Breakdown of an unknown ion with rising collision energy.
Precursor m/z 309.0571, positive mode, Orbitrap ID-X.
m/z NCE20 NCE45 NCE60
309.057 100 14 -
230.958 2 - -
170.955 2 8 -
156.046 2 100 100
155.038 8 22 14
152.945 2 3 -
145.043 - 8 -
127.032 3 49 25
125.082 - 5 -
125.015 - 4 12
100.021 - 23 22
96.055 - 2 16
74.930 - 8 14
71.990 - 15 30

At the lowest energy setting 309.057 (C13H14ClN4OS+) is the base peak; at the highest, 156.046 (C5H8N4S+) is.
- What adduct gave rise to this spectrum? [M+H]+
- Annotate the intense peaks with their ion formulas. 156.046 C5H8N4S+; 155.038 C5H7N4S+; 125.015 C7H6Cl+; 96.055 C4H6N3+; 71.990 C2H2NS+
- What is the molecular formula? C13H13ClN4OS
- Best-matching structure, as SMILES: O=C(CSC1=NNC2=NCCCN21)c1ccc(Cl)cc1
